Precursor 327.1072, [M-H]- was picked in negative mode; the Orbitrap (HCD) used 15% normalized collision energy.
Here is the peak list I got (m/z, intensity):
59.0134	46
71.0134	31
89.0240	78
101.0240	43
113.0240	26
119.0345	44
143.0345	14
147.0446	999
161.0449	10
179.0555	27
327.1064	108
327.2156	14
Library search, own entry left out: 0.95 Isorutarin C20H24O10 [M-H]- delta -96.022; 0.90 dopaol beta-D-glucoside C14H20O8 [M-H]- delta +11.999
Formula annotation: C15H20O8
Formula, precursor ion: C15H19O8-
Label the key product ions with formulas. 147.0446 C9H7O2-, 119.0345 C4H7O4-, 101.0240 C4H5O3-, 89.0240 C3H5O3-, 71.0134 C3H3O2-, 59.0134 C2H3O2-
Mass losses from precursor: C6H12O6 (a hexose) to 147.0446
Telltale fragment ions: 113.0240 = hexuronic-acid or hexose ring fragment, 59.0134 = acetate or sugar cross-ring ion
Record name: 1-(4-hydroxyphenyl)-3-[(2R,3R,4S,5S,6R)-3,4,5-trihydroxy-6-(hydroxymethyl)oxan-2-yl]oxypropan-1-one
Give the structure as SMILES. O=C(CCOC1OC(CO)C(O)C(O)C1O)c1ccc(O)cc1
Family-level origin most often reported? Pinaceae
